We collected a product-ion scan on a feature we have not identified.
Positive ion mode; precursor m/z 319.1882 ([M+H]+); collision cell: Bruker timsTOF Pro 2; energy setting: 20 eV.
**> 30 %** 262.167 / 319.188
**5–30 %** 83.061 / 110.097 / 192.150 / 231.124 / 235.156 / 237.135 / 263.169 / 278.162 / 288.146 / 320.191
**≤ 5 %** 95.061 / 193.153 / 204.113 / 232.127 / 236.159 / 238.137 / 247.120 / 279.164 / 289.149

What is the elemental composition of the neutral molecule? C15H22N6O2. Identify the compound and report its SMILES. Cc1nonc1C(=O)NCC1CCCN(C)C1c1cncn1C.
